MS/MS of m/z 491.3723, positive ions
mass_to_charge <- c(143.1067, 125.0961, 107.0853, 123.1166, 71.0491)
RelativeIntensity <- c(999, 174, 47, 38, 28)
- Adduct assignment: [M+H]+
- Elemental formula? C30H50O5
- Chemical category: Terpene glycosides
- Natural-product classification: Terpenoids > Triterpenoids > Cycloartane triterpenoids
- Annotated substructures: alcohol, steroid-type tetracycle
- Proposed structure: C1(C(C)(C)O)CCC(C)(C2C(O)CC3(C)C4CC(O)C5C(C)(C)C(O)CCC56CC46CCC23C)O1
- What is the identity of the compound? Cycloastragenol
- Which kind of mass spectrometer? Orbitrap ID-X
- CE: NCE 15%
